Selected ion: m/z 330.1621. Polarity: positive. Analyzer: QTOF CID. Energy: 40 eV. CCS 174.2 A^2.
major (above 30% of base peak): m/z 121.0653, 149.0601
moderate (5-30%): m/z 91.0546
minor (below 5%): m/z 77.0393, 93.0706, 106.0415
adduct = [M+H]+
neutral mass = 329.1540
fragments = 149.0601 C9H9O2+, 121.0653 C8H9O+, 91.0546 C7H7+
formula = C18H20FN3O2
rdbe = 10
name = 1-(3-fluoropyridin-2-yl)-4-(3-methoxy-4-methylbenzoyl)piperazine
smiles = COc1cc(C(=O)N2CCN(c3ncccc3F)CC2)ccc1C
